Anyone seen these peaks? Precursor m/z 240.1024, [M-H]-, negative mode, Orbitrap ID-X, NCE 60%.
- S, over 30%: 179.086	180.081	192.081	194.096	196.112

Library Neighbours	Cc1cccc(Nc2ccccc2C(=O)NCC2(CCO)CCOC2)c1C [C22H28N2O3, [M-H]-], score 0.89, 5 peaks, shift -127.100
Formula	C15H15NO2
Precursor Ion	C15H14NO2-
Neutral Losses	CO2 (carbon dioxide) to 196.112
Class	Benzene and substituted derivatives / Benzoic acids and derivatives
Smiles	c1cccc(C(=O)O)c1Nc1cccc(C)c1C
Name	mefenamic acid
